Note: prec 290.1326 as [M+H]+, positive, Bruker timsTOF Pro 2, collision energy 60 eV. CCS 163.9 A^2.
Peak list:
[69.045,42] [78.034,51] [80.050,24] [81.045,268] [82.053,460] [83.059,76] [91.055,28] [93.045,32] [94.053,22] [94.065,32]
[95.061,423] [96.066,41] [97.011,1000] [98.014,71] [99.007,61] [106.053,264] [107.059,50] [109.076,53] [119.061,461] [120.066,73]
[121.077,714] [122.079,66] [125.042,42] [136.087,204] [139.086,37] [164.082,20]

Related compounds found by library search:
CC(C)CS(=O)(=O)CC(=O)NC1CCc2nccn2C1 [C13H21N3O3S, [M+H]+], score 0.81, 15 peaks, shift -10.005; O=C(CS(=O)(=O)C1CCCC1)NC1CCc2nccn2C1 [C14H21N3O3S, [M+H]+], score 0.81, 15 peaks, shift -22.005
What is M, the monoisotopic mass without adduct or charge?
289.1249
Top-ranked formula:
C15H19N3OS
Structure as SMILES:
CC(Cc1cccs1)C(=O)NC1CCc2nccn2C1
